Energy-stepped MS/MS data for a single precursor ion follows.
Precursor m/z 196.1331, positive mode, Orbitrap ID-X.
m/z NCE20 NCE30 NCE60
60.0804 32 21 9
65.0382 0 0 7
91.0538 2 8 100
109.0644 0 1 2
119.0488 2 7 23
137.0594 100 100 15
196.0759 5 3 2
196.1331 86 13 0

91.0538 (C7H7+) becomes the base peak at high energy, while 137.0594 (C8H9O2+) holds that role at low energy.
{"adduct": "[M]+", "formula": "C11H18NO2+", "class": "Phenols", "smiles": "C[N+](C)(C)CCc1ccc(O)c(O)c1", "name": "Coryneine"}
